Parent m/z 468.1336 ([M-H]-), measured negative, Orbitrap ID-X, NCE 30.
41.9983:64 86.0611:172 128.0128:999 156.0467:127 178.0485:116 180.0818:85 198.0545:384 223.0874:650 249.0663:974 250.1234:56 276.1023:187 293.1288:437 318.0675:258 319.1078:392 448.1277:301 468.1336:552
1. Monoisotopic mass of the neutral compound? 469.1425
2. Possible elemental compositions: C26H23N5S2 (+3.0 ppm), C22H29ClFN3OS2 (-3.4 ppm), C22H20F5N3O3 (-3.4 ppm), C16H26F6N3O2PS (+4.5 ppm); 151 CHNOPSFCl formulas within 5 ppm
3. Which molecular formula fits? C22H20F5N3O3
4. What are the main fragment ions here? 448.1277 C22H18F4N3O3-; 249.0663 C7H10F5N2O2-; 198.0545 C7H8F4NO-; 128.0128 C3H2F4N-; 86.0611 C4H8NO-
5. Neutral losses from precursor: FH (hydrogen fluoride) to 448.1277
6. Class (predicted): Dibenzazepines
7. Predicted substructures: amide, lactam, benzene ring, trifluoromethyl
8. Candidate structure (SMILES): CC(C)(C(=O)NCC(F)(F)C(F)(F)F)C(=O)NC1C(=O)Nc2ccccc2-c2ccccc21
